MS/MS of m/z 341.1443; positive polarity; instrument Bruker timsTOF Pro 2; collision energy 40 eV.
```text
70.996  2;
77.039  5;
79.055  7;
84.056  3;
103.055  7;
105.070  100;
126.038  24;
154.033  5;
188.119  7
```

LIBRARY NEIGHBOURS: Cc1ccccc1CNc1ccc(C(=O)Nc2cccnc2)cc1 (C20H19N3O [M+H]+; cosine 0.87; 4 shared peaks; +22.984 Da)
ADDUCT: [M+H]+
NEUTRAL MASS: 340.1358
CANDIDATE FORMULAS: C15H27ClFO3P (0.0 ppm), C18H26ClO2P (+3.3 ppm), C18H20N4OS (+3.6 ppm), C9H19F2N8O2P (+9.9 ppm); 60 CHNOPSFCl formulas within 10 ppm
FORMULA: C18H20N4OS
DIAGNOSTIC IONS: 77.039 = phenyl
SMILES: CCc1nc(CC(=O)Nc2ccnn2CCc2ccccc2)cs1
